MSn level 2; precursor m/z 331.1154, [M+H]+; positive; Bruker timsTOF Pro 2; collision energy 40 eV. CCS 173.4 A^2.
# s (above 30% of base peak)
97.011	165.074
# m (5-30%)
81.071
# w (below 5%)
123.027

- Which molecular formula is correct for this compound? C14H22N2O3S2
- Which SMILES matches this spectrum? CS(=O)(=O)NCCNC(=O)C1(c2cccs2)CCCCC1
